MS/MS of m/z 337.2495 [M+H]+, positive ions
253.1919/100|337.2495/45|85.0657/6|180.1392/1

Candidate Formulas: C19H32N2O3 (+2.8 ppm), C19H32F4 (-5.3 ppm), C16H36N2O3S (-7.3 ppm), C12H29FN8O2 (+7.4 ppm), C24H32O (-9.2 ppm); 15 CHNOPSFCl formulas within 10 ppm
Formula: C19H32N2O3
Fragments: 253.1919 C14H25N2O2+; 85.0657 C5H9O+
Smiles: O=C(C1CC12CCN(CCOC1CCCCO1)CC2)N1CCCC1
Name: 6-[2-(oxan-2-yloxy)ethyl]-1-(pyrrolidine-1-carbonyl)-6-azaspiro[2.5]octane
Instrument: Bruker timsTOF Pro 2
Collision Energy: 20 eV
Ccs: 185.0
